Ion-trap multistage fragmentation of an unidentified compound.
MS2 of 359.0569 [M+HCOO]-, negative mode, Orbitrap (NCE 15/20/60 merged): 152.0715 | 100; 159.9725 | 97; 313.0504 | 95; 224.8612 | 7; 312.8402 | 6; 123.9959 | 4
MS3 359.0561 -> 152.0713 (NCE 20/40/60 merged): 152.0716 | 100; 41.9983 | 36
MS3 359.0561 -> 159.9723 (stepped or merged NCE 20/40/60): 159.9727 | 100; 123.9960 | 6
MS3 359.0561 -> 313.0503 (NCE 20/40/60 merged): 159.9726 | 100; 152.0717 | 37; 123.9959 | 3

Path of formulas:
C15H17Cl2N2O4- -(C7H7Cl2NO2)-> C8H10NO2-
C15H17Cl2N2O4- -(C9H13NO4)-> C6H4Cl2N-
C15H17Cl2N2O4- -(CH2O2)-> C14H15Cl2N2O2-
Formula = C14H16Cl2N2O2
Smiles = NC(=O)C1CCCCC1C(=O)Nc1ccc(Cl)c(Cl)c1
Name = Lu AF21934
